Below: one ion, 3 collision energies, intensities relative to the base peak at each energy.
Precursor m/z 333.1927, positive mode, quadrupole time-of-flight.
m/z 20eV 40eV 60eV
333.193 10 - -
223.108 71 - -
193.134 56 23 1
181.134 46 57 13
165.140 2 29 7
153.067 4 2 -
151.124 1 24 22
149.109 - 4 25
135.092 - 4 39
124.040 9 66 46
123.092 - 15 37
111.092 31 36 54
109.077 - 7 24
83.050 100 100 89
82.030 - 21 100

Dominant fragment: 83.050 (C5H7O+) at low energy, 82.030 (C4H4NO+) at high energy.
{"adduct": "[M+H]+", "formula": "C17H24N4O3", "smiles": "Cc1noc(C)c1C(=O)NCC1CCOC1c1c(C)nn(C)c1C"}
